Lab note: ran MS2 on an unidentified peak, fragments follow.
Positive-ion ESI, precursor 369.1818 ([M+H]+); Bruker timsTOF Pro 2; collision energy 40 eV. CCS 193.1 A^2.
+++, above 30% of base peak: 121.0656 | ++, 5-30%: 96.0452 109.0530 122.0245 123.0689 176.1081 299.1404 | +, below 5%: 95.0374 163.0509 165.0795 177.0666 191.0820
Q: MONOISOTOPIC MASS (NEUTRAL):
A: 368.1736
Q: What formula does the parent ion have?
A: C21H25N2O4+
Q: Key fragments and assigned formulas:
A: 299.1404 C17H19N2O3+, 176.1081 C11H14NO+, 123.0689 C7H9NO+, 122.0245 C6H4NO2+, 121.0656 C8H9O+, 109.0530 C6H7NO+, 96.0452 C5H6NO+, 95.0374 C5H5NO+
Q: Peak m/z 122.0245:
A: C6H4NO2+
Q: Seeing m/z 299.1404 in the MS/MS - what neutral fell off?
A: C4H6O
Q: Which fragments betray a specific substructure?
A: 121.0656 = methoxybenzyl
Q: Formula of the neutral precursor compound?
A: C21H24N2O4
Q: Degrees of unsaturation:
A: 11
Q: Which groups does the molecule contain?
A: amide; methoxy; benzene ring; pyridine
Q: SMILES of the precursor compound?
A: COc1ccc(CN(C(=O)c2ccnc(OC3CCOC3)c2)C2CC2)cc1
Q: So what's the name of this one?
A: N-cyclopropyl-N-[(4-methoxyphenyl)methyl]-2-(oxolan-3-yloxy)pyridine-4-carboxamide
